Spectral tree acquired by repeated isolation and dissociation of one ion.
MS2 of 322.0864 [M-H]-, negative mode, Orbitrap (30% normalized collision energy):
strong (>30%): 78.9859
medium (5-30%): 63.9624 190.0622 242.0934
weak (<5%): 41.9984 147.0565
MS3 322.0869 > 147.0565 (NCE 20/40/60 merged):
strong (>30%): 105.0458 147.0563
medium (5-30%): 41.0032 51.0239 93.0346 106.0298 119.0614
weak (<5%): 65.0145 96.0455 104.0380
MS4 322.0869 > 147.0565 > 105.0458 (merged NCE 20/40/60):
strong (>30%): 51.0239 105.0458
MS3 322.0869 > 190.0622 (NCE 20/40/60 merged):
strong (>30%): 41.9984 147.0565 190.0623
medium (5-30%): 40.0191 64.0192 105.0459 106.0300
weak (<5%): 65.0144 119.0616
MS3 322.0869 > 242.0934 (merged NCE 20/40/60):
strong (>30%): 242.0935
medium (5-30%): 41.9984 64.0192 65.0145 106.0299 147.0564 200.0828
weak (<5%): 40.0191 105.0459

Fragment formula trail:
C14H16N3O4S- -(C6H9NO3S)-> C8H7N2O- -(C2H2O)-> C6H5N2-
C14H16N3O4S- -(C5H8O2S)-> C9H8N3O2-
C14H16N3O4S- -(CH4O2S)-> C13H12N3O2-
1. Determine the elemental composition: C14H17N3O4S
2. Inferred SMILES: Cc1ccc(-c2cc(C(=O)N3CCC(S(C)(=O)=O)C3)n[nH]2)o1
